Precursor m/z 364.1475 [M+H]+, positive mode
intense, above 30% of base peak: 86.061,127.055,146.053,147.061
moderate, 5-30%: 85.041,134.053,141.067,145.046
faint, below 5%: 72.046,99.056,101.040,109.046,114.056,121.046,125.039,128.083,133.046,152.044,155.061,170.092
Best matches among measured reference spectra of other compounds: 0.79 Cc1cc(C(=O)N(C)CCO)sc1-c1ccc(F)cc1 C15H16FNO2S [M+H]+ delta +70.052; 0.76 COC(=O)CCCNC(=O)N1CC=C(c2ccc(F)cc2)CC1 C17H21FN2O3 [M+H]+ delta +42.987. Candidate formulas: C11H26ClN3O8 (-1.7 ppm), C18H19F2N3O3 (+2.1 ppm), C13H25F4N3S2 (-6.6 ppm), C13H22FN5O4S (+7.1 ppm), C15H23F2N3O3S (-7.1 ppm); 82 CHNOPSFCl formulas within 10 ppm. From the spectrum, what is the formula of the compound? C18H19F2N3O3. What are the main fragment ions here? 127.055 C7H8FO+, 86.061 C4H8NO+, 85.041 C3H5N2O+. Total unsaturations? 10. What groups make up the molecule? amide, benzene ring, morpholine, aryl fluoride. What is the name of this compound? 2-(5-methyl-1,3,4-oxadiazol-2-yl)-4-[(1r,3r)-3-fluoro-3-(3-fluorophenyl)cyclobutanecarbonyl]morpholine. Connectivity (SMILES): Cc1nnc(C2CN(C(=O)C3CC(F)(c4cccc(F)c4)C3)CCO2)o1. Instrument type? Bruker timsTOF Pro 2. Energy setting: 60 eV. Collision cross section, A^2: 182.7.
